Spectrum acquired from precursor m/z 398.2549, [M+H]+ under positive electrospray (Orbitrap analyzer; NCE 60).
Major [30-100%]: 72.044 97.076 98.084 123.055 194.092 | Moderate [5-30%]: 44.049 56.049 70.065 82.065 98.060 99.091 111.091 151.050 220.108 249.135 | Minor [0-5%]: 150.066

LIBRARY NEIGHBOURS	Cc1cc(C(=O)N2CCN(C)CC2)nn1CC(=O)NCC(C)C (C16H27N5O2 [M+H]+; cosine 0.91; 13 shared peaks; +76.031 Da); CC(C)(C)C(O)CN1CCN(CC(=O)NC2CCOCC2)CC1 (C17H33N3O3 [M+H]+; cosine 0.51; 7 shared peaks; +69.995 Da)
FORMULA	C22H31N5O2
FRAGMENTS	194.092 C9H12N3O2+, 123.055 C6H7N2O+, 72.044 C3H6NO+
SMILES	CCCCN(C(=O)Cn1nc(C(=O)N2CCN(C)CC2)cc1C)c1ccccc1
